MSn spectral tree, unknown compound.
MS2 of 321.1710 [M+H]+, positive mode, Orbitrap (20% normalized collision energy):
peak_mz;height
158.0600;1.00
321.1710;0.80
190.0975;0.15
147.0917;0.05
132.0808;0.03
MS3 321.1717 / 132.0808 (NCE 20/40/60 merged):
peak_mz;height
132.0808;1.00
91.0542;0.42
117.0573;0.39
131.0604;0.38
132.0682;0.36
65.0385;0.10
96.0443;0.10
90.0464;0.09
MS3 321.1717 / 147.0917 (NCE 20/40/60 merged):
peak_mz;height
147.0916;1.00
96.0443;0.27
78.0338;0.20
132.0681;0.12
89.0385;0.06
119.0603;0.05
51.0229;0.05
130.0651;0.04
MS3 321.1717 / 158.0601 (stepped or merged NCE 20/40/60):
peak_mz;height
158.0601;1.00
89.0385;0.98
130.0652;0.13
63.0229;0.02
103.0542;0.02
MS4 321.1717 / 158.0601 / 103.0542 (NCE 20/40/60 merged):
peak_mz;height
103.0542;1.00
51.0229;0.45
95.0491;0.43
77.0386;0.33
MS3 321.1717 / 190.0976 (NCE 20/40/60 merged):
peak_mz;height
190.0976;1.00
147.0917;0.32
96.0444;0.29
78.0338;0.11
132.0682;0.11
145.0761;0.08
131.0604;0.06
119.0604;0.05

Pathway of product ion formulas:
C19H21N4O+, minus C10H11N3O gives C9H10N+
C19H21N4O+, minus C10H10N2O gives C9H11N2+
C19H21N4O+, minus C9H13N3 gives C10H8NO+, minus C2HNO gives C8H7+
C19H21N4O+, minus C9H9N gives C10H12N3O+
- Empirical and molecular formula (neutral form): C19H20N4O
- What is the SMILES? Cn1c(C(=O)NC2CCN(c3ccccn3)C2)cc2ccccc21
